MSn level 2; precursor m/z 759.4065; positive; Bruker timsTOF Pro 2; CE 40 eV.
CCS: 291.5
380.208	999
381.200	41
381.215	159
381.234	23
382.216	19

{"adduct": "[2M+H]+", "neutral_mass": "379.2008", "formula": "C21H25N5O2"}
